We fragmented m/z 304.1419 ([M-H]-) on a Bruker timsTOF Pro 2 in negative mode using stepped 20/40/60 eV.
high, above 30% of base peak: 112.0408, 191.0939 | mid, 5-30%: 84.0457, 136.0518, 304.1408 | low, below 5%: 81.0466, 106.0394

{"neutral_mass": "305.1488", "precursor_ion": "C14H18N5O3-", "formula": "C14H19N5O3", "smiles": "CNC(=O)C1CC(=O)N(C2CN(C(=O)c3cn[nH]c3C)C2)C1"}
